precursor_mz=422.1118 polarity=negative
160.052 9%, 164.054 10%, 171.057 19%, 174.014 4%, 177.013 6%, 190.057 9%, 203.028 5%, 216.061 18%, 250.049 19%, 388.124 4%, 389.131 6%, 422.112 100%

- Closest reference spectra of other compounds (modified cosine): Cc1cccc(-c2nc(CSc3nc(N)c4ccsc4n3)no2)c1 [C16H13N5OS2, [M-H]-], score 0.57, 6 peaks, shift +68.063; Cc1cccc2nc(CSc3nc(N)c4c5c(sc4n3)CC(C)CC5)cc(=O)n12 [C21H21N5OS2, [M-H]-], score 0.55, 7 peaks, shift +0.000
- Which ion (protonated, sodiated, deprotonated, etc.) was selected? [M-H]-
- Which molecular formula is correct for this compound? C21H21N5OS2
- Contained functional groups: thioether, benzene ring, thiophene, pyrimidine
- Putative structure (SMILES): c12ccccc1nc(C(C)Sc1nc(N)c3c4c(sc3n1)CC(C)CC4)[nH]c2=O
- Which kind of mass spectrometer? Bruker timsTOF Pro 2
- Energy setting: stepped 20/40/60 eV
- Collision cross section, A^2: 205.4
